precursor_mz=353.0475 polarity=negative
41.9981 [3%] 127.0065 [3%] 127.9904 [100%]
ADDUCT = [M-H]-
CANDIDATE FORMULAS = C12H17ClFN2O5P (0.0 ppm), C10H14N2O12 (+0.3 ppm), C14H15ClN4O3S (-1.6 ppm), C16H16Cl2N2O3 (+2.8 ppm); 79 CHNOPSFCl formulas within 5 ppm
FORMULA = C14H15ClN4O3S
PRECURSOR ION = C14H14ClN4O3S-
FRAGMENTS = 41.9981 CNO-
RDBE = 9
GROUPS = amide, sulfonamide, pyridine, pyrazole, aryl chloride
SMILES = c1(C(=O)NS(=O)(=O)c2ccc(Cl)cn2)cnn2c1CC(C)CC2
INSTRUMENT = Orbitrap ID-X
COLLISION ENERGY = NCE 60%
